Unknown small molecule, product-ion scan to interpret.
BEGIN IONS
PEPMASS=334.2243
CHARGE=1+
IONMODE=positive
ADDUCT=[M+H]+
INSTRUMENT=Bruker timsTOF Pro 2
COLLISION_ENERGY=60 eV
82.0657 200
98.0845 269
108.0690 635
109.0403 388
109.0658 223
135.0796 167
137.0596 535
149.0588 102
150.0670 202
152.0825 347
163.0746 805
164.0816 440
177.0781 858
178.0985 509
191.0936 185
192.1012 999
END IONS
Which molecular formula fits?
C17H27N5O2
Identify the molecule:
2-[4-(6-methoxypyrazin-2-yl)piperazin-1-yl]-1-(3-methylpiperidin-1-yl)ethan-1-one
Structure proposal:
COc1cncc(N2CCN(CC(=O)N3CCCC(C)C3)CC2)n1
